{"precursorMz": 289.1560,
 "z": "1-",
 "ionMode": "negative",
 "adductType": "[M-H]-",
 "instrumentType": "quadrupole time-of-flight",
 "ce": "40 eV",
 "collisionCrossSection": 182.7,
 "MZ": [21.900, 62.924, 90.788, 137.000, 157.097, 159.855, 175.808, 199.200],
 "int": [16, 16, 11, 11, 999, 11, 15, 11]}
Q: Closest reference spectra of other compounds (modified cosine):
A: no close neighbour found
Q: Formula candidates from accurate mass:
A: C16H22N2O3 (+0.8 ppm), C10H23N6O2P (+4.4 ppm), C16H22F4 (-8.6 ppm), C14H21F3N2O (+9.2 ppm); 14 CHNOPSFCl formulas within 10 ppm
Q: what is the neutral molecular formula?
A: C16H22N2O3
Q: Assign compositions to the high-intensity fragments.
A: 157.097 C7H13N2O2-
Q: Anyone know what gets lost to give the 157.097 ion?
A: C9H8O
Q: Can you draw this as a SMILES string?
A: Cc1ccc(CC(=O)N2CCN(C(C)C(=O)O)CC2)cc1
